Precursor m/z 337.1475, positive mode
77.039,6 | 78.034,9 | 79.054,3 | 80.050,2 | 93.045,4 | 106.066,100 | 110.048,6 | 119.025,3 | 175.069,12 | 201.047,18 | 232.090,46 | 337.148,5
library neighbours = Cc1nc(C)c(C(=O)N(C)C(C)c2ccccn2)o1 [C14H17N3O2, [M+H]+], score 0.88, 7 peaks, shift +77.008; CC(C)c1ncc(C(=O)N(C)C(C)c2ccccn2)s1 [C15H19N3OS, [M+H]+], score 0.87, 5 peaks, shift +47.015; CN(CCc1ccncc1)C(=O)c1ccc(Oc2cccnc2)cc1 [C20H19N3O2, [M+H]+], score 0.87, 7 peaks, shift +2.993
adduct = [M+H]+
candidate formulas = C16H18F2N4O2 (+1.3 ppm), C15H23ClF2N2O2 (-4.1 ppm), C15H28O4S2 (-8.0 ppm); 57 CHNOPSFCl formulas within 10 ppm
formula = C16H18F2N4O2
smiles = CC(c1cccnc1)N(C)C(=O)Nc1cccc(OCC(F)F)n1
instrument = Bruker timsTOF Pro 2
collision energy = stepped 20/40/60 eV
ccs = 178.5
